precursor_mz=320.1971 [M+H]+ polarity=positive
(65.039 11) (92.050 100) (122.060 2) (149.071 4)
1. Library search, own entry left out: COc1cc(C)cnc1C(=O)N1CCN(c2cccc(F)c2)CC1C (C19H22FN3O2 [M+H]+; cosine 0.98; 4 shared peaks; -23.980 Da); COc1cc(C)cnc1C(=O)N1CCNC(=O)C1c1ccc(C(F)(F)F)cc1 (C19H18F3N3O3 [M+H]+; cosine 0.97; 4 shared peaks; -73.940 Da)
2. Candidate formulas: C17H25N3O3 (+0.7 ppm), C12H26ClN7O (+3.4 ppm), C11H26N7O2P (+4.0 ppm), C15H30NO4P (-4.5 ppm), C17H28ClF2N (+6.2 ppm); 16 CHNOPSFCl formulas within 10 ppm
3. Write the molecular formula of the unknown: C17H25N3O3
4. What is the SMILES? N1(C(=O)c2ncc(C)cc2OC)CCN(CC(C)C)C(=O)C1C
5. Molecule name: 4-(3-methoxy-5-methylpyridine-2-carbonyl)-3-methyl-1-(2-methylpropyl)piperazin-2-one
6. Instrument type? Bruker timsTOF Pro 2
7. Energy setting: 60 eV
8. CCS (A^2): 179.2
